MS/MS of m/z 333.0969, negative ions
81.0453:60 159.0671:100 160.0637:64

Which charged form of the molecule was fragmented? [M-H]-
Formula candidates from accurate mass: C16H13F3N4O (+0.1 ppm), C10H15FN6O6 (+1.4 ppm), C13H14N6O5 (+4.8 ppm); 43 CHNOPSFCl formulas within 5 ppm
Anyone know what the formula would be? C16H13F3N4O
Total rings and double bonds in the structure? 11
Instrument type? Orbitrap ID-X
CE: NCE 45%
